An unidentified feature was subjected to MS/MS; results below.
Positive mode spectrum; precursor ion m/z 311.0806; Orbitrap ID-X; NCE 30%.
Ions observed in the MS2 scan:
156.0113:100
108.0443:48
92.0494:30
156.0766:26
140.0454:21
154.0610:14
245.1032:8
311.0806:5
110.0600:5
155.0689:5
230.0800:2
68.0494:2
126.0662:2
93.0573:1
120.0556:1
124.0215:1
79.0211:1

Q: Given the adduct [M+H]+, what is the neutral mass? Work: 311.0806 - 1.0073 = 310.0733 Da.
5 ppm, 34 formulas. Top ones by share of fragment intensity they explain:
C12H14N4O4S -0.8 ppm, 100%
C10H8F2N8O2 -1.6 ppm, 96%
C11H12FN6O2P -3.3 ppm, 96%
C12H12ClFN6O -3.8 ppm, 86%
C9H15FN4O5S -4.5 ppm, 100%
Coverage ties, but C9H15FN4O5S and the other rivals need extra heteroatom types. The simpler C12H14N4O4S is right (-0.8 ppm; RDBE 8).
How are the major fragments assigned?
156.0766 C6H10N3O2+, loss of C6H5NO2S
156.0113 C6H6NO2S+, loss of C6H9N3O2
155.0689 C6H9N3O2+, loss of C6H6NO2S
154.0610 C6H8N3O2+, loss of C6H7NO2S
140.0454 C5H6N3O2+, loss of C7H9NO2S
92.0494 C6H6N+, loss of C6H9N3O4S
For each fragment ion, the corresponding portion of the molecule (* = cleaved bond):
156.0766 *Nc1ncnc(OC)c1OC
156.0113 *S(=O)(=O)c1ccc(N)cc1
155.0689 *Nc1ncnc(OC)c1OC
154.0610 *Nc1ncnc(OC)c1OC
On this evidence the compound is Sulfadoxine (C12H14N4O4S), SMILES COc1ncnc(NS(=O)(=O)c2ccc(N)cc2)c1OC.
Chemical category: Benzene and substituted derivatives / Benzenesulfonamides
